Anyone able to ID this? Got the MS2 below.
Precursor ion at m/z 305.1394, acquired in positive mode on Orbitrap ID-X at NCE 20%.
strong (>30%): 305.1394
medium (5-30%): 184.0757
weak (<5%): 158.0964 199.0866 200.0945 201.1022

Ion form [M+H]+; neutral M computed as 305.1394 - 1.0073 = 304.1321.
Within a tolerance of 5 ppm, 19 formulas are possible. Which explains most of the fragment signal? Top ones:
C8H14F2N10O +0.4 ppm, 100%
C18H16N4O -0.9 ppm, 100%
C10H18ClFN8 -1.9 ppm, 100%
Tie-break: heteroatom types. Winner C18H16N4O (-0.9 ppm, RDBE 13); runner-up C8H14F2N10O needs more element kinds.
Working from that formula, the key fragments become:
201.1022 C12H13N2O+, loss of C6H4N2
199.0866 C12H11N2O+, loss of C6H6N2
184.0757 C12H10NO+, loss of C6H7N3
158.0964 C11H12N+, loss of C7H5N3O
Matched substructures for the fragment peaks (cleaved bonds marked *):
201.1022 *NC(=O)c1cc2cc(C)ccc2nc1C
199.0866 *NC(=O)c1cc2cc(C)ccc2nc1C
184.0757 *C(=O)c1cc2cc(C)ccc2nc1C
158.0964 *c1cc2cc(C)ccc2nc1C
The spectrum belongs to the C18H16N4O compound c1cc2nc(C)c(C(=O)NN=Cc3cccnc3)cc2cc1C.
